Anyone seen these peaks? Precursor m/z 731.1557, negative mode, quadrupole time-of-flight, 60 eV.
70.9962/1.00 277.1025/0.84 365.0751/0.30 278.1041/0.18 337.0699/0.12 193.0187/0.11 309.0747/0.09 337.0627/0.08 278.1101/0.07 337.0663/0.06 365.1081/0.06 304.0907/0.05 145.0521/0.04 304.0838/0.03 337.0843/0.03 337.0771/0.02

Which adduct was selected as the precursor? [2M-H]-
Give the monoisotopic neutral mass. 366.0820
Determine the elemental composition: C15H18N4O3S2
Canonical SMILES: Cc1nnsc1C(=O)Nc1ccc(S(=O)(=O)N2CCCCC2)cc1
